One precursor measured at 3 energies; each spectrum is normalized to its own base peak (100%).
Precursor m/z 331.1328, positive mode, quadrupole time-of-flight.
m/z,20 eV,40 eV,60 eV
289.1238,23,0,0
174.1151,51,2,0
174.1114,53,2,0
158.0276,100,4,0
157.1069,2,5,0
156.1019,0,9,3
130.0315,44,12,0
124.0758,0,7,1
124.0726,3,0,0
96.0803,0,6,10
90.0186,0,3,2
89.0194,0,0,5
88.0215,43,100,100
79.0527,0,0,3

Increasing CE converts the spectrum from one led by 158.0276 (C6H8NO2S+) to one led by 88.0215 (C3H6NS+).
- By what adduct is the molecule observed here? [M+H]+
- Annotate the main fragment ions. 289.1238 C12H21N2O4S+, 158.0276 C6H8NO2S+, 130.0315 C5H8NOS+, 88.0215 C3H6NS+
- What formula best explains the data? C14H22N2O5S
- Annotated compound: 1-(3-acetyl-1,3-thiazolidine-4-carbonyl)-4-(methoxymethyl)piperidine-4-carboxylic acid
- Propose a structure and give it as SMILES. S1CC(C(=O)N2CCC(COC)(C(=O)O)CC2)N(C(C)=O)C1
